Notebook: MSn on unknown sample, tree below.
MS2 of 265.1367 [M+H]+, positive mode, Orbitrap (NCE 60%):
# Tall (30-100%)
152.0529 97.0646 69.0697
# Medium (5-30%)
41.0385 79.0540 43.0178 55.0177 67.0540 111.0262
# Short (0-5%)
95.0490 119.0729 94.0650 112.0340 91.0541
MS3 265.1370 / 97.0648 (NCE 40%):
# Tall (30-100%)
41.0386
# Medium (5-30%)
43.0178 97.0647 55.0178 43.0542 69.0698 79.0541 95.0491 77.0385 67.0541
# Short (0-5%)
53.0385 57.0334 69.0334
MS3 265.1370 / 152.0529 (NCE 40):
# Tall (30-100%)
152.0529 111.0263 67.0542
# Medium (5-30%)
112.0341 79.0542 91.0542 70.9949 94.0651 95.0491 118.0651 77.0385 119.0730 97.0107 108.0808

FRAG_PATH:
C14H21N2OS+, minus C8H12N2S gives C6H9O+
C14H21N2OS+, minus C6H11NO gives C8H10NS+
Q: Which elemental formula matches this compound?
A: C14H20N2OS
Q: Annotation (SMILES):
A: CC1(C)CC1C(=O)NCc1nc2c(s1)CCCC2
Q: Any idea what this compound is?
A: 2,2-dimethyl-N-[(4,5,6,7-tetrahydro-1,3-benzothiazol-2-yl)methyl]cyclopropane-1-carboxamide
